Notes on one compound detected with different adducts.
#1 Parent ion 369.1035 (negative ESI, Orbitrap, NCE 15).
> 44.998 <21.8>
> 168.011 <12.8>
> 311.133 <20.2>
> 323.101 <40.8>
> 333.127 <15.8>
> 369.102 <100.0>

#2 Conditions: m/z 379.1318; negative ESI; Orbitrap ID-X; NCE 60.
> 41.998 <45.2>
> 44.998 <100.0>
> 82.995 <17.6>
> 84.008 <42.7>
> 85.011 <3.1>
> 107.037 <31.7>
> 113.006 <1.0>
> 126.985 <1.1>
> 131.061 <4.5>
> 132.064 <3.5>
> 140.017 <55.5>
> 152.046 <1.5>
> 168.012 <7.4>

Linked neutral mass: 334.1341 from 369.1035 as [M+Cl]-; 334.1336 from 379.1318 as [M+HCOO]-
What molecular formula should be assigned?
C17H22N2O3S
What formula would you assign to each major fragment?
from the [M+Cl]- precursor, 333.127 C17H21N2O3S-; 168.011 C7H6NO2S-
Annotated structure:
CCCCOc1ccc(NC(=O)NCC(O)c2cccs2)cc1
